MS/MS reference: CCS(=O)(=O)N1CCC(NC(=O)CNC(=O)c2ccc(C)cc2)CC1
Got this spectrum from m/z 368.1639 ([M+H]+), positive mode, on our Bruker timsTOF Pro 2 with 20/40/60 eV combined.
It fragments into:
strong (>30%): 91.0546 119.0496 176.0726 193.1012
medium (5-30%): 84.0813 122.0280 148.0757 368.1663
CCS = 185.8
